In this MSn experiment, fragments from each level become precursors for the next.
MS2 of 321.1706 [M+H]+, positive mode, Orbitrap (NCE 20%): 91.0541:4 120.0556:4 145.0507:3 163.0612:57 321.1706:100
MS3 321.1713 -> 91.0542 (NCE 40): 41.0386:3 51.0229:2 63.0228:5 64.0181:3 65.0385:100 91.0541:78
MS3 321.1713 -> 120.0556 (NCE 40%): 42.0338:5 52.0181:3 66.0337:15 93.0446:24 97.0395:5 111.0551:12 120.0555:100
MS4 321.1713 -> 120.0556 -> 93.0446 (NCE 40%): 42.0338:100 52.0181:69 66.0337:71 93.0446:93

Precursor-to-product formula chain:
C19H21N4O+ -(C12H14N4O)-> C7H7+
C19H21N4O+ -(C13H15NO)-> C6H6N3+ -(CHN)-> C5H5N2+
1. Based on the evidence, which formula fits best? C19H20N4O
2. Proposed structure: O=C(NCC1(Cc2ccccc2)CCC1)c1nccn2ccnc12
